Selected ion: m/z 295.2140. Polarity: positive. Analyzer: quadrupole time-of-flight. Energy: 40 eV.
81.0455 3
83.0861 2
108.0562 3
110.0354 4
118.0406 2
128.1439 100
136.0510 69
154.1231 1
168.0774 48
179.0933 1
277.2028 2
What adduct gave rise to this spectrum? [M+H]+. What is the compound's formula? C15H26N4O2. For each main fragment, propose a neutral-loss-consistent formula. 168.0774 C7H10N3O2+; 136.0510 C6H6N3O+; 128.1439 C8H18N+; 110.0354 C4H4N3O+. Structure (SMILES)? COCCn1ccc(NC(=O)N2CCC(C(C)C)CC2)n1.
